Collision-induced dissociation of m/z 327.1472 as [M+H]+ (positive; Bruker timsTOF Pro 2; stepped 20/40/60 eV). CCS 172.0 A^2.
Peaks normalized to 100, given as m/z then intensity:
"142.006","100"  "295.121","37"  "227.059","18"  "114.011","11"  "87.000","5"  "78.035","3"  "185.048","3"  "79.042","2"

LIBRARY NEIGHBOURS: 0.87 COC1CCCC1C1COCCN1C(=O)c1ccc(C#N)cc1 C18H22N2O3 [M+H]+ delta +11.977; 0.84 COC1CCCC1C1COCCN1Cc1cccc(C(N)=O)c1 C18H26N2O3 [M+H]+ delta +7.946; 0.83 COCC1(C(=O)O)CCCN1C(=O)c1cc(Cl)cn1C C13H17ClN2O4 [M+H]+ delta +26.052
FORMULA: C16H23ClN2O3
FRAGMENTS: 295.121 C15H20ClN2O2+; 227.059 C10H12ClN2O2+; 185.048 C8H10ClN2O+; 142.006 C6H5ClNO+; 114.011 C5H5ClN+; 78.035 C5H4N+
SMILES: COC1CCCC1C1COCCN1C(=O)c1cc(Cl)cn1C
